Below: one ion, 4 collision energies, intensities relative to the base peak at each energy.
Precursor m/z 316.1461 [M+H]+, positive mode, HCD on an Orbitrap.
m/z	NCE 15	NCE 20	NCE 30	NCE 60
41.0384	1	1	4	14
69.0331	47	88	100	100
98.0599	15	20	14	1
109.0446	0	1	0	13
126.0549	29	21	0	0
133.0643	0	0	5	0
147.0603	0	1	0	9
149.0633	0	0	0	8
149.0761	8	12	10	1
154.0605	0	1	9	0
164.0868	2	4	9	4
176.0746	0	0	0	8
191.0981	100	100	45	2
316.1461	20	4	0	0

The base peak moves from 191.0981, C11H12FN2+, at the lowest energy to 69.0331, C4H5O+, at the highest.
Question: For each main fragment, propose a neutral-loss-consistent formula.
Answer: 191.0981 C11H12FN2+; 149.0761 C10H10F+; 109.0446 C7H6F+; 98.0599 C5H8NO+; 69.0331 C4H5O+; 41.0384 C3H5+
Question: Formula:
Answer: C17H18FN3O2
Question: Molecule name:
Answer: N-({3-[1-(5-fluoro-2-methylphenyl)cyclopropyl]-1,2,4-oxadiazol-5-yl}methyl)cyclopropanecarboxamide
Question: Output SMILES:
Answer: Cc1ccc(F)cc1C1(c2noc(CNC(=O)C3CC3)n2)CC1
